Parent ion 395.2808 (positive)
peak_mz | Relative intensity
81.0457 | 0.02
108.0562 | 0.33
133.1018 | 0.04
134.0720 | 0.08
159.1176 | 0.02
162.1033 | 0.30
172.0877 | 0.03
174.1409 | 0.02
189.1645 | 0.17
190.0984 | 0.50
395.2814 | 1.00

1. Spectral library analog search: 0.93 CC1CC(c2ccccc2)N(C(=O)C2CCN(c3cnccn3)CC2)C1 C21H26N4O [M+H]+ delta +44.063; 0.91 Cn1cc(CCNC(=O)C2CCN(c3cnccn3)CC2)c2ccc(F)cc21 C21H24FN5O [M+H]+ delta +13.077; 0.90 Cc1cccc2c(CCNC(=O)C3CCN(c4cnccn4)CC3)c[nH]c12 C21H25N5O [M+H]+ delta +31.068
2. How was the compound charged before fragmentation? [M+H]+
3. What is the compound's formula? C24H34N4O
4. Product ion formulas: 190.0984 C10H12N3O+; 189.1645 C14H21+; 172.0877 C10H10N3+; 162.1033 C9H12N3+; 134.0720 C7H8N3+; 133.1018 C10H13+; 108.0562 C5H6N3+
5. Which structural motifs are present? amide, benzene ring, piperidine
6. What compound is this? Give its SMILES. Cc1cc(C(C)(C)C)cc(C)c1CCNC(=O)C1CCN(c2cnccn2)CC1
7. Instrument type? Bruker timsTOF Pro 2
8. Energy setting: 20/40/60 eV combined
9. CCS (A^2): 191.9
